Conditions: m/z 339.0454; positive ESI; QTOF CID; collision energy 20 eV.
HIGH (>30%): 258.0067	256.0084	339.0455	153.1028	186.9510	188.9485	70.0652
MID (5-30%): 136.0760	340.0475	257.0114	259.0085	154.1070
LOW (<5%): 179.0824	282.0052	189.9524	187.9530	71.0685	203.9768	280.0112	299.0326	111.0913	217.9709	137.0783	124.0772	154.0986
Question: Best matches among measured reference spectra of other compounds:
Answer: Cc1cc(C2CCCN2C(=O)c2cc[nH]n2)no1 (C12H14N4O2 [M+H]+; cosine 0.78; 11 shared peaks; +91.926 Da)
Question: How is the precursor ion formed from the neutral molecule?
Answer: [M+H]+
Question: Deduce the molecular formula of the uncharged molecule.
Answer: C13H15BrN4O2
Question: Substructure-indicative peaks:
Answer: 70.0652 = pyrrolinium (proline/pyrrolidine immonium)
Question: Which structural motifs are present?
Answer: amide; pyrrolidine; pyrazole; aryl bromide
Question: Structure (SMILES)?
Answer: n1[nH]c(C(=O)N2CCCC2c2cc(C)on2)c(Br)c1C
